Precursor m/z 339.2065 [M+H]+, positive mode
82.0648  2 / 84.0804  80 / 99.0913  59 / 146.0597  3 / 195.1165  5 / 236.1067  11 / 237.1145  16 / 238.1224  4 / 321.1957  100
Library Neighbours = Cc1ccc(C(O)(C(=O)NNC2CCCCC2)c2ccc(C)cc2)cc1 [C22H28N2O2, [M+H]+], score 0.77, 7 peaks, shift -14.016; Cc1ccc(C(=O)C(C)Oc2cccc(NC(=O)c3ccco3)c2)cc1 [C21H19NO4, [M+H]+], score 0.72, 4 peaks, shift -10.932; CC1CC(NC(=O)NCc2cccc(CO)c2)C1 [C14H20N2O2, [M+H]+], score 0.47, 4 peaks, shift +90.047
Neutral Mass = 338.1994
Candidate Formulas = C11H24F2N8O2 (+0.6 ppm), C21H26N2O2 (-0.6 ppm), C13H28ClFN6O (-1.5 ppm), C16H26F4N2O (+3.2 ppm), C18H27FN2O3 (-4.0 ppm); 13 CHNOPSFCl formulas within 5 ppm
Formula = C21H26N2O2
Class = Benzenoids > Benzene and substituted derivatives > Diphenylmethanes
Smiles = Cc1cccc(C(O)(C(=O)NN2CCCCC2)c2cccc(C)c2)c1
Name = 2-hydroxy-2,2-bis(3-methylphenyl)-N-(1-piperidinyl)acetamide
Instrument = Orbitrap ID-X
Collision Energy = NCE 20
